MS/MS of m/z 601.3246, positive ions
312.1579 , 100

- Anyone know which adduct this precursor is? [2M+Na]+
- If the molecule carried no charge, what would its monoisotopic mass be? 289.1678
- Elemental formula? C17H23NO3
- Precursor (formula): C34H46N2NaO6+
- Formula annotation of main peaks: 312.1579 C17H23NNaO3+
- Instrument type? Bruker timsTOF Pro 2
- Which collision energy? 40 eV
- Collision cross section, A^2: 242.1
